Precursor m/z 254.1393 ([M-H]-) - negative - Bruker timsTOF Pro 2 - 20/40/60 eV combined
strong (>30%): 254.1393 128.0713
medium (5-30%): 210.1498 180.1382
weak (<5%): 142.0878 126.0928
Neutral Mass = 255.1471
Precursor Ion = C13H20NO4-
Neutral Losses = CO2 (carbon dioxide) to 210.1498
Formula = C13H21NO4
Rdbe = 4
Smiles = O=C(O)C1CCCN(C(=O)CC2CCCCO2)C1
